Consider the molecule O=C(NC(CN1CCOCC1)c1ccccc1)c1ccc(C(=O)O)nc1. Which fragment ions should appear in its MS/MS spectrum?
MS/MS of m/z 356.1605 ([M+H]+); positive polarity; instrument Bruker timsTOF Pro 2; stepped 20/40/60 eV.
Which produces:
#Product m/z	abundance %	ion
312.1714	100	C18H22N3O2+
356.1612	78	C19H22N3O4+
190.1234	60	C12H16NO+
106.0294	55	C6H4NO+
150.0193	52	C7H4NO3+
269.0928	47	C15H13N2O3+
225.1029	44	C14H13N2O+
78.0348	37	C5H4N+
CCS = 191.8
